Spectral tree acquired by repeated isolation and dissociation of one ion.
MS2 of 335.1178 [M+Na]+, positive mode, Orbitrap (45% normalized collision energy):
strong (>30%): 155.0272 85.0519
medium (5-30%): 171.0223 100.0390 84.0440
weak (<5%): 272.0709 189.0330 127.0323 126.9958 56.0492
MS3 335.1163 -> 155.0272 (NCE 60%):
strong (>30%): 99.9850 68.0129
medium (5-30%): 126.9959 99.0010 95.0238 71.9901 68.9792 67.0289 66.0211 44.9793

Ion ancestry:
C18H17FN2NaO2+ -(C9H12N2O2)-> C9H5FNa+
Deduce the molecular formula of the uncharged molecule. C18H17FN2O2. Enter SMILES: c1(NC(C)=O)cccc(NC(=O)C2(c3ccc(F)cc3)CC2)c1.
